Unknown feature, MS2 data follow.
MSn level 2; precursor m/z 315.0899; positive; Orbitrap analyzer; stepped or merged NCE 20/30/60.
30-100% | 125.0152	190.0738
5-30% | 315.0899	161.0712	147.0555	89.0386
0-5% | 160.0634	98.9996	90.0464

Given [M+H]+, one obtains M = 315.0899 - 1.0073 = 314.0826 Da.
Accurate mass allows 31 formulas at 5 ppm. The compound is C17H15ClN2O2 (+1.3 ppm, 11 rings plus double bonds).
My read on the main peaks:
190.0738 C10H10N2O2+, loss of C7H6Cl
161.0712 C9H9N2O+, loss of C8H7ClO
147.0555 C8H7N2O+, loss of C9H9ClO
125.0152 C7H6Cl+, loss of C10H10N2O2; chlorobenzyl
89.0386 C7H5+, loss of C10H11ClN2O2
Interpreted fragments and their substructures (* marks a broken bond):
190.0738 *Oc1ccc2cc(OC)cc(N)c2n1
125.0152 *Cc1cccc(Cl)c1
89.0386 *Cc1cccc(*)c1
Verdict: c1cc(Cl)cc(COc2ccc3cc(OC)cc(N)c3n2)c1 (formula C17H15ClN2O2).
